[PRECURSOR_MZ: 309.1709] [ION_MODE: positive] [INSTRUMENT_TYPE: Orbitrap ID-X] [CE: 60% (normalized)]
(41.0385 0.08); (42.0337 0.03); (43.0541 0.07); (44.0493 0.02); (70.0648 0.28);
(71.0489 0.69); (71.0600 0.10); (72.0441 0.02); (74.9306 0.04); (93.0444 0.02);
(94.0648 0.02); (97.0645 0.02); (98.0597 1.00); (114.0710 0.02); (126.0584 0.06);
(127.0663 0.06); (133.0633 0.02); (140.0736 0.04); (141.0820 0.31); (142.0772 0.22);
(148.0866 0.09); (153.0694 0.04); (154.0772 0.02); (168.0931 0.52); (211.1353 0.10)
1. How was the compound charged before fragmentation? [M+H]+
2. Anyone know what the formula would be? C15H21FN4O2
3. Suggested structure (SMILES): CCc1ncnc(N2CCN(C(=O)C3CCCO3)CC2)c1F
